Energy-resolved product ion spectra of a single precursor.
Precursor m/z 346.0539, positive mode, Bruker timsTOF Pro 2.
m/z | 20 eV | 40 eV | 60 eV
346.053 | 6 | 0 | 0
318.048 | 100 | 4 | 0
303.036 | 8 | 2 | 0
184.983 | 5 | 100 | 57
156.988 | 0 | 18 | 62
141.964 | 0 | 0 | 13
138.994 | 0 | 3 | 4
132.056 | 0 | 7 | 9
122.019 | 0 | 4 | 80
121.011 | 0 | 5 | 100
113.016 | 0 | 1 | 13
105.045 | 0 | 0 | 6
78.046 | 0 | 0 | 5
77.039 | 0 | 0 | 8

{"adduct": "[M+H]+", "fragments": "184.983 C8H6ClOS+; 156.988 C7H6ClS+; 141.964 C6H3ClS+; 122.019 C7H6S+; 121.011 C7H5S+; 113.016 C6H6Cl+", "formula": "C15H12ClN5OS", "smiles": "c1cc(NC(=O)c2cc(SC)ccc2Cl)ccc1-c1nnn[nH]1"}
